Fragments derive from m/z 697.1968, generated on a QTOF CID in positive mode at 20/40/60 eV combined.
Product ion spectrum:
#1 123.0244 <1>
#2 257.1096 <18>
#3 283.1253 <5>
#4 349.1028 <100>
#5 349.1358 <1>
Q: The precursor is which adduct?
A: [2M+H]+
Q: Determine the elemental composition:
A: C17H17FN2O3S
Q: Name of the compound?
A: N-[3-(1,1-dioxo-1lambda6,2-thiazolidin-2-yl)-4-methylphenyl]-2-fluorobenzamide
Q: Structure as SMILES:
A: Cc1ccc(NC(=O)c2ccccc2F)cc1N1CCCS1(=O)=O
